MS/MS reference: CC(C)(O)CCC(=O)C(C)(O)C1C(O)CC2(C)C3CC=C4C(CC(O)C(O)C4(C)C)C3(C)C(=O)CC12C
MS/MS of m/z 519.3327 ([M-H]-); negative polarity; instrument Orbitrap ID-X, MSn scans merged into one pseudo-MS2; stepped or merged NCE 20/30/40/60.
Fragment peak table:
> 30 %:
59.013 [C2H3O2-]	137.097 [C9H13O-]	387.256 [C24H35O4-]	501.322 [C30H45O6-]
5–30 %:
73.030 [C3H5O2-]	129.091	167.108 [C10H15O2-]	327.196 [C21H27O3-]	353.212 [C23H29O3-]	519.333 [C30H47O7-]
